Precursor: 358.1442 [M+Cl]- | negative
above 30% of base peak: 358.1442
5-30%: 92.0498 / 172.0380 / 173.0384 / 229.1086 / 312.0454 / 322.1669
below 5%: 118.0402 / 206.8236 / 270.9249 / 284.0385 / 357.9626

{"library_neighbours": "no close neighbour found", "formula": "C18H21N5O", "rdbe": "11", "smiles": "n12ccccc1nnc2C(CC(C)C)NC(=O)Nc1ccccc1", "instrument": "Orbitrap ID-X", "collision_energy": "stepped or merged NCE 15/20/60"}
